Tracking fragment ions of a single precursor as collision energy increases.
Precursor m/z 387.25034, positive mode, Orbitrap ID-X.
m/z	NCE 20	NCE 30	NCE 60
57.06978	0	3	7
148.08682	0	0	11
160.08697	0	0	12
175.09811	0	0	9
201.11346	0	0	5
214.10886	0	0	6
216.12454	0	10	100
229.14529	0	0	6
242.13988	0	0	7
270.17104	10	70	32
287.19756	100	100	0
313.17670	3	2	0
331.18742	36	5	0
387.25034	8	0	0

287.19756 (C15H23N6+) rules the low-energy spectrum, and 216.12454 (C11H14N5+) rules the high-energy one.
1. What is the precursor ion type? [M+H]+
2. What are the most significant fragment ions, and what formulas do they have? 331.18742 C16H23N6O2+, 287.19756 C15H23N6+, 270.17104 C15H20N5+, 216.12454 C11H14N5+, 160.08697 C9H10N3+, 148.08682 C8H10N3+
3. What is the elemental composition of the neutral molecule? C20H30N6O2
4. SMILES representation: Cc1nn(-c2nccnc2N2CCC(NC(=O)OC(C)(C)C)CC2)c(C)c1C
